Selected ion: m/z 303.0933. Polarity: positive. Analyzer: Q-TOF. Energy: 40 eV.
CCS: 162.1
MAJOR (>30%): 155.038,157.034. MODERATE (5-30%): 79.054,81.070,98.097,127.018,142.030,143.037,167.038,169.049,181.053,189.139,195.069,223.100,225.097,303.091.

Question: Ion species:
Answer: [M+H]+
Question: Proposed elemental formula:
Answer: C13H19ClN2O2S
Question: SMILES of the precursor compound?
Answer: Cc1ccnc(N2CCC(CS(C)(=O)=O)CC2)c1Cl
